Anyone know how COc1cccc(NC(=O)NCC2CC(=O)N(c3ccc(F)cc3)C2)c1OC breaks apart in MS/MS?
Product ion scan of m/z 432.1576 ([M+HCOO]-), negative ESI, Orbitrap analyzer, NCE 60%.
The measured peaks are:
BIG PEAKS (30-100%) at m/z 122.0241 [C6H4NO2-] 137.0474 [C7H7NO2-].
MID-SIZE PEAKS (5-30%) at m/z 41.9980 [CNO-] 44.9977.
SMALL PEAKS (0-5%) at m/z 150.0716 [C9H9FN-] 152.0707 [C8H10NO2-] 207.0929.
